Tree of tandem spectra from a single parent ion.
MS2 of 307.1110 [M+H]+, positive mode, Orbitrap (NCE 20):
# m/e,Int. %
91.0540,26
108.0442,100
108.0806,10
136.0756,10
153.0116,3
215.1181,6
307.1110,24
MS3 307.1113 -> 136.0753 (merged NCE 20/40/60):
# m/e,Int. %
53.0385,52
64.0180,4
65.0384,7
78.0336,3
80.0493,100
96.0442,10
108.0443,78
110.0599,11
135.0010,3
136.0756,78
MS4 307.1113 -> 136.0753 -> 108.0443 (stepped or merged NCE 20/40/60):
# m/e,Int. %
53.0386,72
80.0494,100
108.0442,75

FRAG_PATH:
C15H19N2O3S+ -(C7H9NO2S)-> C8H10NO+ -(C2H4)-> C6H6NO+
What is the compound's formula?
C15H18N2O3S
Substance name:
N-[(2-ETHOXYPYRIDIN-3-YL)METHYL]-1-PHENYLMETHANESULFONAMIDE
SMILES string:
CCOc1ncccc1CNS(=O)(=O)Cc1ccccc1
